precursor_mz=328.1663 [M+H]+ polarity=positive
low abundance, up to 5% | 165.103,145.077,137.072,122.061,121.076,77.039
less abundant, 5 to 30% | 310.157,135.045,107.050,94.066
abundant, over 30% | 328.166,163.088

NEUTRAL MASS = 327.1583
FORMULA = C18H21N3O3
DIAGNOSTIC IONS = 77.039 = phenyl
GROUPS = carboxylic acid, amide, benzene ring, pyrimidine
SMILES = Cc1ncc(C(=O)N(C)Cc2ccc(C(=O)O)cc2)c(C(C)C)n1
INSTRUMENT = Bruker timsTOF Pro 2
COLLISION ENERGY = 20/40/60 eV combined
CCS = 177.9
